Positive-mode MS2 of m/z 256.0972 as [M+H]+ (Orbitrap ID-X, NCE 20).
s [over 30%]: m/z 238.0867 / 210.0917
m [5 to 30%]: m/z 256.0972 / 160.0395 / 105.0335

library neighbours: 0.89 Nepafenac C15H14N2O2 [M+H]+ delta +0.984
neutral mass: 255.0895
formula: C15H13NO3
fragments: 238.0867 C15H12NO2+, 210.0917 C14H12NO+, 105.0335 C7H5O+
neutral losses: H2O (water) to 238.0867; CH2O2 (formic acid (or H2O + CO)) to 210.0917
class: Benzene and substituted derivatives / Benzophenones
smiles: Nc1c(CC(=O)O)cccc1C(=O)c1ccccc1
name: Amfenac
